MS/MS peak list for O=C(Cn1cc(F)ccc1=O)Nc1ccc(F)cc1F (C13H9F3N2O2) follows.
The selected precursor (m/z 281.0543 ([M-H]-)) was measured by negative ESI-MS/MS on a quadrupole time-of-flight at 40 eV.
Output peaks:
78.0342:28 98.0161:13 99.0245:6 106.0291:57 112.0199:100 115.0307:3 116.0120:4 119.0240:3 126.0352:11 128.0305:7 130.0172:2 136.0201:68 165.0445:3 185.0518:21 186.0379:9 213.0455:15 241.0415:6
CCS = 167.4
